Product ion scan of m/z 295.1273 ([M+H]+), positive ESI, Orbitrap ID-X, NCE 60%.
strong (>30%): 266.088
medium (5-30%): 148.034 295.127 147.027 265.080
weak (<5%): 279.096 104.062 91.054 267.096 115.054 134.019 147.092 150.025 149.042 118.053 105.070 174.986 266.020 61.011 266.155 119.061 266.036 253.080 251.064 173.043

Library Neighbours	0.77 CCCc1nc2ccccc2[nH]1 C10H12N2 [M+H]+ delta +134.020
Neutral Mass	294.1191
Formula	C18H18N2S
Name	Fatostatin
Smiles	CCCc1cc(-c2nc(-c3ccc(C)cc3)cs2)ccn1
